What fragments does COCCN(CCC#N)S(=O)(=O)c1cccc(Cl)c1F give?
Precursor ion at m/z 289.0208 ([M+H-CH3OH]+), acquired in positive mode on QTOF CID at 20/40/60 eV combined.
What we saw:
High (above 30% of base peak)	192.9527	128.9906	108.9843
Mid (5-30%)	289.0212	156.9967	94.0215	93.0137	74.0153
Low (below 5%)	144.9857	116.9910
CCS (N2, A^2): 152.3
